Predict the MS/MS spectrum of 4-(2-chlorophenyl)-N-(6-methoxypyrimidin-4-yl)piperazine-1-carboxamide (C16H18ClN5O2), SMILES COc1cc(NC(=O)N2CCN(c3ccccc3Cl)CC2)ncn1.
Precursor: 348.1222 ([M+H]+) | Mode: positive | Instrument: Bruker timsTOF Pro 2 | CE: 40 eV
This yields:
BEGIN PEAKS
(111.0192;0.39),
(118.0657;0.03) C8H8N+,
(119.0731;0.06) C8H9N+,
(152.0460;1.00) C6H6N3O2+,
(195.0690;0.03) C10H12ClN2+,
(197.0847;0.34) C10H14ClN2+,
(223.0629;0.03) C11H12ClN2O+
END PEAKS
Collision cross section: 184.5
